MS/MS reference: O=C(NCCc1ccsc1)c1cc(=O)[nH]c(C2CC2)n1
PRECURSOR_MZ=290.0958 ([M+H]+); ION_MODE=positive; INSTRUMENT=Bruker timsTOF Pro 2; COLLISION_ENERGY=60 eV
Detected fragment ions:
65.038	60
67.054	318
68.013	46
68.049	318
70.995	36
77.038	639
78.046	226
85.011	151
109.011	56
111.027	999
113.022	57
135.056	56
